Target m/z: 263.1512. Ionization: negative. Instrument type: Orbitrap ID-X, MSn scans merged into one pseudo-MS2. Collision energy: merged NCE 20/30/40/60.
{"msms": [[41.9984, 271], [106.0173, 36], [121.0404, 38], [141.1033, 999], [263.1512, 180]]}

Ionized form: [M-H]-. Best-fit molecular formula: C13H20N4O2. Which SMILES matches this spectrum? c1(CC(=O)NC2(C(N)=O)CCCCC2)cnn(C)c1.
